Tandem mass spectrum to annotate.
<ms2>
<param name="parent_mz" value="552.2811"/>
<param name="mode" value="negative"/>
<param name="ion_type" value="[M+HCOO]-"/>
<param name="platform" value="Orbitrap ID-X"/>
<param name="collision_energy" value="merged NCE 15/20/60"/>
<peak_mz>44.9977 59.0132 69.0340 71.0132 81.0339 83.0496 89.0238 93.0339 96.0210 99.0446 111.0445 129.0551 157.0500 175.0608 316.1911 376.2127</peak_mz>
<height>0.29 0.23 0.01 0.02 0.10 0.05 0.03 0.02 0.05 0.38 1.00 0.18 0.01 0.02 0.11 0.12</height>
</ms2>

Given [M+HCOO]-, one obtains M = 552.2811 - 44.9982 = 507.2829 Da.
With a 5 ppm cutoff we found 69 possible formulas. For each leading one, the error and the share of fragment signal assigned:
C27H41NO8 -0.6 ppm, 100%
C23H37F4N5O3 -0.7 ppm, 100%
C22H38N9O3P -1.2 ppm, 100%
C23H38ClN9O2 -1.6 ppm, 100%
Result: C27H41NO8 (-0.6 ppm, RDBE 8). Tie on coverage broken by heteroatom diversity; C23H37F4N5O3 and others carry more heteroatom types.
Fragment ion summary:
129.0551 C6H9O3-, loss of C22H33NO7
111.0445 C6H7O2-, loss of C22H35NO8
99.0446 C5H7O2-, loss of C23H35NO8
59.0132 C2H3O2-, loss of C26H39NO8; acetate or sugar cross-ring ion
44.9977 CHO2-, loss of C27H41NO8
Pretty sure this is CC(=O)OC(C)C=CC(=O)NC1CC(C)C(CC=C(C)C=CC2OC(C)(O)CC3(CO3)C2O)OC1C - formula checks out as C27H41NO8.
Which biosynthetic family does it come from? Fatty acids; Fatty amides; N-acyl amines
